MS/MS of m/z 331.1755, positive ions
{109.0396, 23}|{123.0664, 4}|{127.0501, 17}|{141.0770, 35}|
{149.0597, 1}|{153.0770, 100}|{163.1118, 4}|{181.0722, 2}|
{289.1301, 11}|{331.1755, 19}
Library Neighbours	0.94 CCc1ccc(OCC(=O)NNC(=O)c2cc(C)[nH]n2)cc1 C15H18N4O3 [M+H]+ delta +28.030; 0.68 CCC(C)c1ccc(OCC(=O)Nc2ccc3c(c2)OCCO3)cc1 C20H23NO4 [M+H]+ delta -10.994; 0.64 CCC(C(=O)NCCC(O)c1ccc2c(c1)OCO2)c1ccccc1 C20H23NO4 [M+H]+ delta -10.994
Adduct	[M+H]+
Formula	C17H22N4O3
Fragments	153.0770 C6H9N4O+; 141.0770 C5H9N4O+; 109.0396 C5H5N2O+
Smiles	Cc1ccc(C(C)C)c(OCC(=O)NNC(=O)c2cc(C)[nH]n2)c1
Instrument	Orbitrap ID-X
Collision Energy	NCE 15
